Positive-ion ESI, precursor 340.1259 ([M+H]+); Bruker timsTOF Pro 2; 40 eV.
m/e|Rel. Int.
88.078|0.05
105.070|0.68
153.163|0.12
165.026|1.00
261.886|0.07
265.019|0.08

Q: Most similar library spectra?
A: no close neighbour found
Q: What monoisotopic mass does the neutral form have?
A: 339.1195
Q: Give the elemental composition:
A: C16H16F3N3O2
Q: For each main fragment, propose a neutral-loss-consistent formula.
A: 105.070 C8H9+, 88.078 C4H10NO+
Q: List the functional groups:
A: amide; benzene ring; pyrazole; aryl fluoride
Q: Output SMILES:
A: O=C(NC1CCCOc2c(F)cccc21)c1ccn(CC(F)F)n1
